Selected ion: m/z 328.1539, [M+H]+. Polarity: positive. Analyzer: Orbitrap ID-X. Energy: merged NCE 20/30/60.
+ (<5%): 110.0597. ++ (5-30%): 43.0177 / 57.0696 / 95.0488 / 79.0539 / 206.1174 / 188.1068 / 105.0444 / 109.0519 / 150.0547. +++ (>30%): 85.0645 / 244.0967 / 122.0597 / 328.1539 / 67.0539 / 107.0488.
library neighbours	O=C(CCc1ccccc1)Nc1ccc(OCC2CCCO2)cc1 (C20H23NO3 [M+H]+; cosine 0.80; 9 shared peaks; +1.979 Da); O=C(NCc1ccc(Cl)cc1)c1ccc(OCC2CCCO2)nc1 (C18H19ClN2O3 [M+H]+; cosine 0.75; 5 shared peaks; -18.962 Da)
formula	C19H21NO4
fragments	244.0967 C14H14NO3+, 122.0597 C7H8NO+, 107.0488 C7H7O+, 95.0488 C6H7O+, 85.0645 C5H9O+, 67.0539 C5H7+, 57.0696 C4H9+, 43.0177 C2H3O+
smiles	O=C(COc1ccccc1)Nc1cccc(OCC2CCCO2)c1
